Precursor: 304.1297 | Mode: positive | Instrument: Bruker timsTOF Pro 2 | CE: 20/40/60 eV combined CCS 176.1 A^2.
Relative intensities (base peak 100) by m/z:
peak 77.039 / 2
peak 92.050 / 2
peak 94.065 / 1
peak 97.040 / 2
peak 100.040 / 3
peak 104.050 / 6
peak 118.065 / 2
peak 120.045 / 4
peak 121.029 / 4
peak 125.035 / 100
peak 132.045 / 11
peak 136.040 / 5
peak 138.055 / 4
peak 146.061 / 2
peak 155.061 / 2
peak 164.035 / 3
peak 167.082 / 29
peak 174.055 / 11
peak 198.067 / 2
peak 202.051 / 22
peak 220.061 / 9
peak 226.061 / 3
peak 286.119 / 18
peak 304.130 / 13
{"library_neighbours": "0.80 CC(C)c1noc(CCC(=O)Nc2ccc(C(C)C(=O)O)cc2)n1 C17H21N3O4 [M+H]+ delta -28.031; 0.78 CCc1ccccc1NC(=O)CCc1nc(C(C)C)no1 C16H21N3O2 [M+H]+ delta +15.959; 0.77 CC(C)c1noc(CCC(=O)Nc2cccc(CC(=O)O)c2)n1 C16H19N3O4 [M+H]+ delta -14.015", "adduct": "[M+H]+", "formula": "C15H17N3O4", "fragments": "286.119 C15H16N3O3+; 167.082 C8H11N2O2+; 125.035 C5H5N2O2+", "smiles": "o1nc(C(C)C)nc1CCC(=O)Nc1cccc(C(=O)O)c1"}
